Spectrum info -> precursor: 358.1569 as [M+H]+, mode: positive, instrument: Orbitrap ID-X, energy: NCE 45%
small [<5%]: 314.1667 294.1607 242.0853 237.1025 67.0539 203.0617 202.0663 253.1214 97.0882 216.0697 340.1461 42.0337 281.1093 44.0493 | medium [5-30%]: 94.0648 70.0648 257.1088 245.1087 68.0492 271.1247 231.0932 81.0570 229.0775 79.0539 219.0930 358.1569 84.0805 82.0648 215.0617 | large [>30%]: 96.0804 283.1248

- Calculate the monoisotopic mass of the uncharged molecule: 357.1489
- Formula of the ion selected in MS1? C19H21FN3O3+
- Main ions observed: 283.1248 C17H16FN2O+; 257.1088 C15H14FN2O+; 96.0804 C6H10N+; 94.0648 C6H8N+; 70.0648 C4H8N+
- m/z 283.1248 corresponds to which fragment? C17H16FN2O+
- The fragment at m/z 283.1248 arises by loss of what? C2H5NO2
- Substructure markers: 70.0648 = pyrrolinium (proline/pyrrolidine immonium)
- Which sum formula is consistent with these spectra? C19H20FN3O3
- In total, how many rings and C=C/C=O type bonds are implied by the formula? 11
- Superclass/class: Organoheterocyclic compounds > Quinolines and derivatives > Quinoline carboxylic acids
- Which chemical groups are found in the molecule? carboxylic acid, tertiary amine, aniline nitrogen, benzene ring, pyridine, piperazine, pyrrolidine
- What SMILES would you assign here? CN1CC2CC1CN2c1cc2c(cc1F)c(=O)c(C(=O)O)cn2C1CC1
- Exam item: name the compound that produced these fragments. Danofloxacin
